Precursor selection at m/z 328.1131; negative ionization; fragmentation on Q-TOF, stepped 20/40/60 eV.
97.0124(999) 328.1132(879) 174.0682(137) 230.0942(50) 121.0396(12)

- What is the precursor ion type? [M-H]-
- Formula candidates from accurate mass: C17H19N3O2S (+1.8 ppm), C19H17F2NO2 (-7.2 ppm), C10H24N3O5PS (+9.0 ppm); 54 CHNOPSFCl formulas within 10 ppm
- Which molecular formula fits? C17H19N3O2S
- Fragmentation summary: 230.0942 C12H12N3O2-, 174.0682 C9H8N3O-, 97.0124 C5H5S-
- Predicted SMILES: Cc1ccc(C(=O)NC2CCN(C(=O)c3ccncc3)CC2)s1
